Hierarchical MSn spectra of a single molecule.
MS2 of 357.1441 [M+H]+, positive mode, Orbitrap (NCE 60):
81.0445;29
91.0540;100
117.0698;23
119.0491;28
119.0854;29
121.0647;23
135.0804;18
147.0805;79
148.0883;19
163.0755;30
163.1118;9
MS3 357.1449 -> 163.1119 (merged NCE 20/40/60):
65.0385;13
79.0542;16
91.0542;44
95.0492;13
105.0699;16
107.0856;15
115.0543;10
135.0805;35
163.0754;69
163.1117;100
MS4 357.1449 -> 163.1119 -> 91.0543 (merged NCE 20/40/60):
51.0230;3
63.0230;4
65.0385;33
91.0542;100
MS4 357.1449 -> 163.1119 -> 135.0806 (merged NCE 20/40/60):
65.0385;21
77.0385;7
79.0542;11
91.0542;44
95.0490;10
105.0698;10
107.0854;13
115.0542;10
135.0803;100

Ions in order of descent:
C19H21N2O5+ -(C8H6N2O4)-> C11H15O+ -(C4H8O)-> C7H7+
C19H21N2O5+ -(C8H6N2O4)-> C11H15O+ -(C2H4)-> C9H11O+
- Determine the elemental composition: C19H20N2O5
- Elucidated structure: CCOc1cc2c(cc1CNC(=O)c1cccc(C(=O)O)n1)OC(C)C2
